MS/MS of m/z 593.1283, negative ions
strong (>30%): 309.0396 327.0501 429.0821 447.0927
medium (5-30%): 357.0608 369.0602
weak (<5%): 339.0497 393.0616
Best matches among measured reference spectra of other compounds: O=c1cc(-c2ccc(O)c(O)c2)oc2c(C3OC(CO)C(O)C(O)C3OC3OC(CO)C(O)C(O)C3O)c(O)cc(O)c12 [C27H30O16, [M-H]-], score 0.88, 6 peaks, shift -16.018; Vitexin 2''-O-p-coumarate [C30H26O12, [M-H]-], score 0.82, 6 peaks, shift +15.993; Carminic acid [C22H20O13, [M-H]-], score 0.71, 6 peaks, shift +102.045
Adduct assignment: [M-H]-
Best-fit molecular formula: C30H26O13
Where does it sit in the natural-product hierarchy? Shikimates and Phenylpropanoids > Flavonoids
Name: Orientin-2''-O-p-trans-coumarate
Proposed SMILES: O=C(C=Cc1ccc(O)cc1)OC1C(c2c(O)cc(O)c3c(=O)cc(-c4ccc(O)c(O)c4)oc23)OC(CO)C(O)C1O
Q: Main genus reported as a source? Trigonella
Instrument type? Orbitrap ID-X
CE: 30% (normalized)
